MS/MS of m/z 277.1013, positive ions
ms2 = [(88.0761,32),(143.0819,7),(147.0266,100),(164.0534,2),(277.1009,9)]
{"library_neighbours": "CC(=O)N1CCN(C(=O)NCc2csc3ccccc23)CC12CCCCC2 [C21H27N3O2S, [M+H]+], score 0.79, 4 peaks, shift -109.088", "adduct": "[M+H]+", "formula": "C14H16N2O2S", "fragments": "147.0266 C9H7S+; 143.0819 C6H11N2O2+; 88.0761 C4H10NO+", "groups": "alcohol; urea; benzene ring; thiophene", "smiles": "O=C(NCc1cc2ccccc2s1)NC1CC(O)C1", "instrument": "Bruker timsTOF Pro 2", "collision_energy": "20 eV", "ccs": "163.4"}
